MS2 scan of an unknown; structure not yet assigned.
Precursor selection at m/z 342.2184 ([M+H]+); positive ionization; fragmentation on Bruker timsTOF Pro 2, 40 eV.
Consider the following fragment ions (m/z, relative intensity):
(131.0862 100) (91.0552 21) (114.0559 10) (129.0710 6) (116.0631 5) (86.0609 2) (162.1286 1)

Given [M+H]+, one obtains M = 342.2184 - 1.0073 = 341.2111 Da.
How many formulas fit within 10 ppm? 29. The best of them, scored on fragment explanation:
C17H28FN3O3 -1.0 ppm, 96%
C20H27N3O2 +2.3 ppm, 100%
C18H32NO3P -2.5 ppm, 96%
C13H24FN9O +6.9 ppm, 93%
C17H31N3O2S -7.5 ppm, 96%
The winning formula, C20H27N3O2, shows a +2.3 ppm deviation and RDBE 9.
Assign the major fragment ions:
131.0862 C10H11+, loss of C10H17N3O2
129.0710 C10H9+, loss of C10H19N3O2
116.0631 C9H8+, loss of C11H20N3O2
91.0552 C7H7+, loss of C13H21N3O2; benzyl/tropylium
Structural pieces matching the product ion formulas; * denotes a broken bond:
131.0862 *C1CCc2ccccc2C1
129.0710 *C1CCc2ccccc2C1
116.0631 *CCc1ccccc1C*
Note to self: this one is CN(C(=O)CCc1nc(C(C)(C)C)no1)C1CCc2ccccc2C1, C20H27N3O2.
